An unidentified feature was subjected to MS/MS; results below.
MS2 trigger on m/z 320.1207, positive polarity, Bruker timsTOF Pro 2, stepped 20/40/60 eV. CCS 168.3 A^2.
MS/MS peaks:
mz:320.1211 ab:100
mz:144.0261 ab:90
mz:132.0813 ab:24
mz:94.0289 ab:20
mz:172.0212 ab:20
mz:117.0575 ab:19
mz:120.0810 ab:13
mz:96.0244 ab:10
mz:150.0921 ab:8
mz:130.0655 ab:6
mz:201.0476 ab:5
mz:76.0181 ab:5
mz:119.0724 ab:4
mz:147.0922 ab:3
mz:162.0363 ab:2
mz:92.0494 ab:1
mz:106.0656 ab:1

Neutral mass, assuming [M+H]+: 320.1207 - 1.0073 = 319.1134 Da.
Formula: C16H15F2N3O2, +0.6 ppm, RDBE 10 (one of 52 candidates at 10 ppm).
What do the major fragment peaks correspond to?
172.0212 C7H4F2NO2+, loss of C9H12N2
144.0261 C6H4F2NO+, loss of C10H12N2O
132.0813 C9H10N+, loss of C7H6F2N2O2
120.0810 C8H10N+, loss of C8H6F2N2O2
117.0575 C8H7N+, loss of C8H9F2N2O2
96.0244 C5H3FN+, loss of C11H13FN2O2
94.0289 C5H4NO+, loss of C11H12F2N2O
These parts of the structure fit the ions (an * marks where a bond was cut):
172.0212 *C(=O)c1ccc(OC(F)F)cn1
144.0261 *c1ccc(OC(F)F)cn1
132.0813 *CCC(C*)c1ccccn1
94.0289 *Oc1ccc(*)nc1
The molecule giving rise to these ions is O=C(c1ccc(OC(F)F)cn1)N1CCC(c2ccccn2)C1 (C16H15F2N3O2).
Note: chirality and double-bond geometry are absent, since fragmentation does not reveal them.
